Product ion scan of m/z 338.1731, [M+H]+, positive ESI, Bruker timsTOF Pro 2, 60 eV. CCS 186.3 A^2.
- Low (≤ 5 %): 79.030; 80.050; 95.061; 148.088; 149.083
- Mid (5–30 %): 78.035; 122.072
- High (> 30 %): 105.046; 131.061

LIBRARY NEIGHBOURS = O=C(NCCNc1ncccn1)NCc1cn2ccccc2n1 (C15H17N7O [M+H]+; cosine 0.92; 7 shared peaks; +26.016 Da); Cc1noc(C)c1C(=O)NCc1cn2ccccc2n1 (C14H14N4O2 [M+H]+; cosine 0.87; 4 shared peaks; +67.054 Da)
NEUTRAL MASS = 337.1651
CANDIDATE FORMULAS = C17H19N7O (+2.1 ppm), C13H24FN3O6 (+2.7 ppm), C18H24FNO4 (-9.2 ppm); 38 CHNOPSFCl formulas within 10 ppm
FORMULA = C17H19N7O
RDBE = 12
SMILES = O=C(NCc1cn2ccccc2n1)N1CCN(c2ncccn2)CC1
NAME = N-({imidazo[1,2-a]pyridin-2-yl}methyl)-4-(pyrimidin-2-yl)piperazine-1-carboxamide
